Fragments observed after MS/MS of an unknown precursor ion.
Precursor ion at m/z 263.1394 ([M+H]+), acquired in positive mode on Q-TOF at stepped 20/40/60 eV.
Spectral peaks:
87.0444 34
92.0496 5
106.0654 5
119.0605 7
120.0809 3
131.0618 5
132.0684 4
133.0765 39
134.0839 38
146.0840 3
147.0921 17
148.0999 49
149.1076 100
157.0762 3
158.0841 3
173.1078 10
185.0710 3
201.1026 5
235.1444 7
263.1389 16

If [M+H]+ is correct, the neutral compound is 263.1394 - 1.0073 = 262.1321 Da.
At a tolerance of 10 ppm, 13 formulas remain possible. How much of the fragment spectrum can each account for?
C14H18N2O3 +1.5 ppm, 98%
C8H19N6O2P +5.4 ppm, 86%
C7H15FN8O2 +7.3 ppm, 98%
C12H15FN6 -8.0 ppm, 85%
Equal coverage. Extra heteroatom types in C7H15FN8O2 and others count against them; C14H18N2O3 stands (+1.5 ppm, RDBE 7).
Annotated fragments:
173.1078 C11H13N2+, loss of C3H6O3
149.1076 C9H13N2+, loss of C5H6O3
148.0999 C9H12N2+, loss of C5H7O3
147.0921 C9H11N2+, loss of C5H8O3
134.0839 C8H10N2+, loss of C6H9O3
133.0765 C8H9N2+, loss of C6H10O3
87.0444 C4H7O2+, loss of C10H12N2O
Observed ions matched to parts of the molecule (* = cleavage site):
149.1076 *N1CCN(C)c2ccccc21
148.0999 *N1CCN(C)c2ccccc21
147.0921 *N1CCN(C)c2ccccc21
134.0839 *N1CCN(*)c2ccccc21
The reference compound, CN1CCN(C(=O)C2COCCO2)c2ccccc21, has the formula C14H18N2O3.
